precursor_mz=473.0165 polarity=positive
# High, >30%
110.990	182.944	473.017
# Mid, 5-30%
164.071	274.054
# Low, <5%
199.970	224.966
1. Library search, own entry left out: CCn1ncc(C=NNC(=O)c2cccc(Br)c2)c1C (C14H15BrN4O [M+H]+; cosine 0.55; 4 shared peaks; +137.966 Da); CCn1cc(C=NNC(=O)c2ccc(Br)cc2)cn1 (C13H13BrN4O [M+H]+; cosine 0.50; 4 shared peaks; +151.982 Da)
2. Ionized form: [M+H]+
3. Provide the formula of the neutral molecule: C21H17BrN2O4S
4. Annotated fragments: 274.054 C14H12NO3S+; 182.944 C7H4BrO+; 164.071 C9H10NO2+; 110.990 C5H3OS+
5. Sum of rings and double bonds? 14
6. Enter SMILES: CCOc1cc(C=NNC(=O)c2ccc(Br)cc2)ccc1OC(=O)c1cccs1
7. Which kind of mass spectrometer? Orbitrap ID-X
8. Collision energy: 20% (normalized)
